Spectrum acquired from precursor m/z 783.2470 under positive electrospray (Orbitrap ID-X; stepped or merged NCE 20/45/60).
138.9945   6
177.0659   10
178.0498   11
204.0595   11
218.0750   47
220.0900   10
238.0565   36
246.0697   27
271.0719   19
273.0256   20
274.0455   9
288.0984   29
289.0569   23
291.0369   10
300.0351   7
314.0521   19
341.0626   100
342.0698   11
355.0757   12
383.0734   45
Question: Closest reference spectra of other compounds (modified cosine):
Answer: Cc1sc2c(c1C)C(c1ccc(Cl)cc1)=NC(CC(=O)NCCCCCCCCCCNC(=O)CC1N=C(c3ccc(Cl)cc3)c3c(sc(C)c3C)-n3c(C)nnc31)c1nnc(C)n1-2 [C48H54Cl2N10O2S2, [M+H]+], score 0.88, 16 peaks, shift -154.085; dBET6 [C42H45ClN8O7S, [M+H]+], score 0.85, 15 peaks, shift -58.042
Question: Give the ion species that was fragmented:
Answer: [M+H]+
Question: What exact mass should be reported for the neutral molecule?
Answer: 782.2402
Question: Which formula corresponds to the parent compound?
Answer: C39H39ClN8O6S
Question: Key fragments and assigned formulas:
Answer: 288.0984 C14H14N3O4+, 274.0455 C15H13ClNS+, 246.0697 C12H12N3OS+, 220.0900 C11H14N3S+, 218.0750 C11H12N3S+, 204.0595 C10H10N3S+, 177.0659 C9H9N2O2+
Question: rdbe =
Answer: 24
Question: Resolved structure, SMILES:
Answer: Cc1sc2c(c1C)C(c1ccc(Cl)cc1)=NC(CC(=O)NCCCCCC(=O)NCc1cccc3c1C(=O)N(C1CCC(=O)NC1=O)C3=O)c1nnc(C)n1-2
Question: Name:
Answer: PROTAC BET Degrader-10
